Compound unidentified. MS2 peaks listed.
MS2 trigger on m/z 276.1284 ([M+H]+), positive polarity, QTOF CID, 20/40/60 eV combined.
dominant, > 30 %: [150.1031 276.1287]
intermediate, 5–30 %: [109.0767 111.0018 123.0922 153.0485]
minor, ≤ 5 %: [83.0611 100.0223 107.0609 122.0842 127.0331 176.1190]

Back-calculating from [M+H]+, 276.1284 - 1.0073 yields a neutral mass of 275.1211 Da.
At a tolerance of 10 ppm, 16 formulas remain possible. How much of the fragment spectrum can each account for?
C10H18FN5OS -1.8 ppm, 100%
C13H17N5S +2.4 ppm, 100%
C12H22ClN3S -4.3 ppm, 96%
C10H21N5S2 -9.9 ppm, 96%
Candidate C13H17N5S preferred (+2.4 ppm, RDBE 8); candidates such as C10H18FN5OS achieve the same coverage only with more heteroatom kinds.
Annotated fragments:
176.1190 C10H14N3+, loss of C3H4N2S
153.0485 C7H9N2S+, loss of C6H9N3
150.1031 C8H12N3+, loss of C5H6N2S
127.0331 C5H7N2S+, loss of C8H11N3
111.0018 C4H3N2S+, loss of C9H15N3
109.0767 C6H9N2+, loss of C7H9N3S
83.0611 C4H7N2+, loss of C9H11N3S
Product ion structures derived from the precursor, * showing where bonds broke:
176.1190 *CCN(CC*)c1cc(C)nc(C)n1
153.0485 *CCN(CC*)c1nccs1
109.0767 *c1cc(C)nc(C)n1
83.0611 *N1CCN(*)CC1
Assigned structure Cc1cc(N2CCN(c3nccs3)CC2)nc(C)n1; molecular formula C13H17N5S.
